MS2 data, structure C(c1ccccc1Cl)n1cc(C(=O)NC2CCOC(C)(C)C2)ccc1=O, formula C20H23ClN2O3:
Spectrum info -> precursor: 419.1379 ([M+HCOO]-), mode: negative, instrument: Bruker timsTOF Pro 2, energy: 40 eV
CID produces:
182.0616 63 C12H8NO-
216.0227 100 C12H7ClNO-
218.0385 70 C12H9ClNO-
337.1535 52 C20H21N2O3-
371.1171 81
372.1253 5
373.0001 2
373.1312 79 C20H22ClN2O3-
374.1286 3
374.1407 2 C20H23ClN2O3-
